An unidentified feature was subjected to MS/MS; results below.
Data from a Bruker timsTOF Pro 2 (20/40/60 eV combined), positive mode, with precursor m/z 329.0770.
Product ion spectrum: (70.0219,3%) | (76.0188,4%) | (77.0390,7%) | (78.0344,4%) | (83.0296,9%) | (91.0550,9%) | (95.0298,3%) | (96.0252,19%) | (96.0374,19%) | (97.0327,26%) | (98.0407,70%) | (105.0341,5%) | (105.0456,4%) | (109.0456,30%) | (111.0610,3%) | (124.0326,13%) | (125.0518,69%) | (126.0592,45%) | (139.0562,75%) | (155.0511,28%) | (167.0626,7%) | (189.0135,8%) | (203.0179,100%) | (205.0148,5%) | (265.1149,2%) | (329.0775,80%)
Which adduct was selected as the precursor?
[M+H]+
Best-fit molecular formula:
C14H14F2N2O3S
Deduced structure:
COc1ccc(S(=O)(=O)N(C)c2ncccc2F)c(C)c1F
